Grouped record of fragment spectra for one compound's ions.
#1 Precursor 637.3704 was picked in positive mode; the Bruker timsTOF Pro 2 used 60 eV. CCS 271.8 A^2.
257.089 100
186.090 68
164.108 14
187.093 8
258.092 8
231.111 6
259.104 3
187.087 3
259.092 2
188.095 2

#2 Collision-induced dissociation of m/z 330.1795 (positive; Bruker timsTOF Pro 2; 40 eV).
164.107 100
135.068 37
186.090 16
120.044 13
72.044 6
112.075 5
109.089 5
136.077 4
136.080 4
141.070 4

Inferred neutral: 307.1906 from 637.3704 as [2M+Na]+, 307.1903 from 330.1795 as [M+Na]+
Which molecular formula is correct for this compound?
C16H25N3O3
Annotate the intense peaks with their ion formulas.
from the [2M+Na]+ precursor, 257.089 C12H14N2NaO3+; 231.111 C11H16N2NaO2+; 186.090 C10H13NNaO+; 164.108 C10H14NO+
Annotated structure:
C(C)(C)(C)NC(=O)NC(=O)C(C)Nc1ccccc1OCC
State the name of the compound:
3-tert-butyl-1-{2-[(2-ethoxyphenyl)amino]propanoyl}urea
